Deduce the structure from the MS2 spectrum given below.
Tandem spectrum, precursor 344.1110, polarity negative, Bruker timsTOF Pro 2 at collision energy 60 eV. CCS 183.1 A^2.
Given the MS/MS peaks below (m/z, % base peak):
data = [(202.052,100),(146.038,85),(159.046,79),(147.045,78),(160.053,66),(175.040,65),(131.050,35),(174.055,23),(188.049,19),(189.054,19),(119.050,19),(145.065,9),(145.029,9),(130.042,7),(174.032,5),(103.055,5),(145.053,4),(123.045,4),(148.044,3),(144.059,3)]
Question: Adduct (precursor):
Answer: [M-H]-
Question: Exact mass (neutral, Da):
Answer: 345.1176
Question: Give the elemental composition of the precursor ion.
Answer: C19H16F2NO3-
Question: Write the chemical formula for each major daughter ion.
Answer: 202.052 C11H8NO3-, 175.040 C10H7O3-, 174.055 C10H8NO2-, 160.053 C10H8O2-, 159.046 C10H7O2-, 147.045 C9H7O2-, 146.038 C9H6O2-, 131.050 C9H7O-
Question: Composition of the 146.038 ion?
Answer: C9H6O2-
Question: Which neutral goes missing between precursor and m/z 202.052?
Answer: C8H8F2
Question: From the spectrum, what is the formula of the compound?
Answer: C19H17F2NO3
Question: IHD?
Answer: 11
Question: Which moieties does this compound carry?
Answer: phenol; secondary amine; benzene ring; aryl fluoride
Question: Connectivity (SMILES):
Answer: Oc1ccc2c(CNC(C)c3ccc(F)c(F)c3)cc(=O)oc2c1C
Question: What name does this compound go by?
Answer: 4-({[1-(3,4-difluorophenyl)ethyl]amino}methyl)-7-hydroxy-8-methyl-2H-chromen-2-one
